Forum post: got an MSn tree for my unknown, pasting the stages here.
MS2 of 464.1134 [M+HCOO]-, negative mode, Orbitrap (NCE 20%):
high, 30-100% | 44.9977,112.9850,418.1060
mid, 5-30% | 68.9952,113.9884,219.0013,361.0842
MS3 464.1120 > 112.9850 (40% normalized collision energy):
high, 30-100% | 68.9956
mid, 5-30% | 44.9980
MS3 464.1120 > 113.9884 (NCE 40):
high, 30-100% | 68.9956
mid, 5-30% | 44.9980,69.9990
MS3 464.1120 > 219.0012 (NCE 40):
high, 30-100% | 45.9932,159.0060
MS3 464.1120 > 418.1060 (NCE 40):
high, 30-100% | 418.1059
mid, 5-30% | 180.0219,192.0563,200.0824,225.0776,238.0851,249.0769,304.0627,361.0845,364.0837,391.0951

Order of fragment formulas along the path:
C23H19ClN5O4- -(CH2O2)-> C22H17ClN5O2-
formula	C22H18ClN5O2
smiles	CNC(=O)c1ccc(-c2cnc3cnc(C(=O)N(C)c4ccc(Cl)cc4)cn23)cc1
